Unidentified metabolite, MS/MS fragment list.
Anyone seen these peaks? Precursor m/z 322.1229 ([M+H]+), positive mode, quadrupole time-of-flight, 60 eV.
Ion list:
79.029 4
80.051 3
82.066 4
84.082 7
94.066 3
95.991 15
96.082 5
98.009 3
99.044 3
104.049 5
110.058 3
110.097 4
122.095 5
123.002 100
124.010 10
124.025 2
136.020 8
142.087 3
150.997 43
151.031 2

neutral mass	321.1147
precursor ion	C15H20N3O3S+
fragments	150.997 C6H3N2OS+; 124.010 C5H4N2S+; 123.002 C5H3N2S+
diagnostic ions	84.082 = tetrahydropyridinium (piperidine type)
formula	C15H19N3O3S
rdbe	8
groups	carboxylic acid; tertiary amine; piperidine; thiophene
smiles	c1csc(-c2noc(CCCN3CCCC(C(=O)O)C3)n2)c1
name	1-{3-[3-(thiophen-2-yl)-1,2,4-oxadiazol-5-yl]propyl}piperidine-3-carboxylic acid
